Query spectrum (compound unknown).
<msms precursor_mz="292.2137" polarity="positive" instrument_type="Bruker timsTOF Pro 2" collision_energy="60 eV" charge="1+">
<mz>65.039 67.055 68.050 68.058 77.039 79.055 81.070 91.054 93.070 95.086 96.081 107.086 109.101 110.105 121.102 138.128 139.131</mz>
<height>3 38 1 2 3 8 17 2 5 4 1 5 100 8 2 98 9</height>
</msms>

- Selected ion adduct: [M+H]+
- What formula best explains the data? C15H25N5O
- Structure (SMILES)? CN(Cc1cn(C)nn1)C(=O)C1NCCC2CCCCC21
